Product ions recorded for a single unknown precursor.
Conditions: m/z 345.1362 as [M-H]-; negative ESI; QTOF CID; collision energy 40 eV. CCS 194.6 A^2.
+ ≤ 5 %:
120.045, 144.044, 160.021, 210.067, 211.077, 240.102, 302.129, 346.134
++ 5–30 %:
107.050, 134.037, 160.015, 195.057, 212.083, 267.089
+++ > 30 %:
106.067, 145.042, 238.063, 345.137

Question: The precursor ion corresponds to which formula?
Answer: C20H17N4O2-
Question: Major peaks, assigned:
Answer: 267.089 C14H11N4O2-; 238.063 C13H8N3O2-; 106.067 C7H8N-
Question: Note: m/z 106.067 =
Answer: C7H8N-
Question: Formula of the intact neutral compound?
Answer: C20H18N4O2
Question: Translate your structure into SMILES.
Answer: Cc1ccc(C(=O)Nc2ccc(NC(=O)c3ccccc3)nc2)c(C)n1
Question: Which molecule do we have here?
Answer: N-(6-benzamidopyridin-3-yl)-2,6-dimethylpyridine-3-carboxamide
